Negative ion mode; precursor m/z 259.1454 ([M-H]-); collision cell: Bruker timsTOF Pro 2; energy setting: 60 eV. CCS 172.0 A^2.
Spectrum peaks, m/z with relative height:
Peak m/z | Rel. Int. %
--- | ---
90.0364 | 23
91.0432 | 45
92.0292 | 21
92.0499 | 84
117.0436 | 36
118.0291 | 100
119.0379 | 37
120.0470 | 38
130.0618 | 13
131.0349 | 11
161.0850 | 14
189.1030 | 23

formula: C15H20N2O2
smiles: CCCC(=O)Nc1ccc(C(=O)N2CCCC2)cc1
